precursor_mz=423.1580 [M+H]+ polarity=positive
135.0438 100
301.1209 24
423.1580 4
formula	C21H19FN6O3
fragments	301.1209 C14H14FN6O+; 135.0438 C8H7O2+
smiles	OCCNc1nc(NCc2ccc3c(c2)OCO3)nc2c1cnn2-c1ccc(F)cc1
instrument	Orbitrap ID-X
collision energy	30% (normalized)
